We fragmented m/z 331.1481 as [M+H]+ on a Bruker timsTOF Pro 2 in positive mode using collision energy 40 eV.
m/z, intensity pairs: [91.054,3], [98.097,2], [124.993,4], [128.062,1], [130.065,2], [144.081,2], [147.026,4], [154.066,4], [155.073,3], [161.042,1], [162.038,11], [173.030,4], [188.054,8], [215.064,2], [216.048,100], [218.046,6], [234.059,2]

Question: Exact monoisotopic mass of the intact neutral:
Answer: 330.1402
Question: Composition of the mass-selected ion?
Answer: C18H23N2O2S+
Question: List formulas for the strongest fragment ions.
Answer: 216.048 C12H10NOS+, 188.054 C11H10NS+, 124.993 C5H3NOS+
Question: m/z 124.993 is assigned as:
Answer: C5H3NOS+
Question: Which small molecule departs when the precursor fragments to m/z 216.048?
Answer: C6H13NO
Question: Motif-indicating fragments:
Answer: 91.054 = benzyl/tropylium
Question: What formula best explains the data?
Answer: C18H22N2O2S
Question: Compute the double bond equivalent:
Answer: 9
Question: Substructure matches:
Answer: amide, benzene ring, morpholine, thiazole
Question: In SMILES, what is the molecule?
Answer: CC1CN(C(=O)c2csc(CCc3ccccc3)n2)C(C)CO1
